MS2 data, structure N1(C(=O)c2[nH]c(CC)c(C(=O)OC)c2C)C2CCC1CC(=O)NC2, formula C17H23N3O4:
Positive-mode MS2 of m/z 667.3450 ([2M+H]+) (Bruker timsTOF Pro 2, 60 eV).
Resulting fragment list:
strong (>30%): 194.082
medium (5-30%): 123.092 141.103 302.148
weak (<5%): 99.092 125.072 162.056
